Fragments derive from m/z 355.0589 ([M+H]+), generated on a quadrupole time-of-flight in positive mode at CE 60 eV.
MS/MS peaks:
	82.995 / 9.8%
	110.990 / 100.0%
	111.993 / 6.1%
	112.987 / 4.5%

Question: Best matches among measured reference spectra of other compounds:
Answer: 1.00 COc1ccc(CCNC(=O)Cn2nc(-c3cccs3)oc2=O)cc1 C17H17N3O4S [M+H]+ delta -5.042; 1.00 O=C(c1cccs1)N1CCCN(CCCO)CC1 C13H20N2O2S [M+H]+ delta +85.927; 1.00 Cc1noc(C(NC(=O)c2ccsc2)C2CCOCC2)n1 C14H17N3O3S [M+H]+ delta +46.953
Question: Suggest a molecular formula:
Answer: C15H15FN2O3S2
Question: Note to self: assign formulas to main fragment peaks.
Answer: 110.990 C5H3OS+; 82.995 C4H3S+
Question: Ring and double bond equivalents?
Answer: 9
Question: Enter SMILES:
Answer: O=C(c1cccs1)N1CCN(S(=O)(=O)c2ccc(F)cc2)CC1
